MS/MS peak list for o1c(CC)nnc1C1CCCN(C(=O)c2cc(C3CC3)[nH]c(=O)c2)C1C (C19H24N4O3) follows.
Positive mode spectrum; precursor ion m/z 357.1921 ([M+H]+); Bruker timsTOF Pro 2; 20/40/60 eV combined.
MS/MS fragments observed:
major, over 30%:
357.1932
moderate, 5 to 30%:
77.0393, 79.0548, 106.0655, 107.0496, 134.0604, 153.1023, 162.0551, 179.1183
minor, up to 5%:
91.0551
Collision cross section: 188.8
